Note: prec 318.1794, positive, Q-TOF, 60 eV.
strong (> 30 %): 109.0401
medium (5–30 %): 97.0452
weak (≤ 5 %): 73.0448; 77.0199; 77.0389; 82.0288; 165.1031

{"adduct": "[M+H]+", "formula": "C15H22F3N3O", "fragments": "109.0401 C5H5N2O+, 97.0452 C6H6F+", "groups": "amide, pyrazole, trifluoromethyl", "smiles": "Cc1c(C(=O)N2CC(C)(CC(F)(F)F)C2)cnn1CC(C)C"}
